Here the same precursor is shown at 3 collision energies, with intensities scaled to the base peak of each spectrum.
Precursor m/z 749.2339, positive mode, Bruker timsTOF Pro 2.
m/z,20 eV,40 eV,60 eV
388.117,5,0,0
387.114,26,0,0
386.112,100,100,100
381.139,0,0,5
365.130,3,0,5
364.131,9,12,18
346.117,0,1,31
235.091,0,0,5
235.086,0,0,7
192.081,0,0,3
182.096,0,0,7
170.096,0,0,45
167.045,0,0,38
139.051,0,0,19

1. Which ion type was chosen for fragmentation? [2M+Na]+
2. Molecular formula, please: C20H17N3O4
3. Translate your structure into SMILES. C1CC1N1C(=O)C(=O)N(CC(=O)Nc2ccccc2-c2ccccc2)C1=O
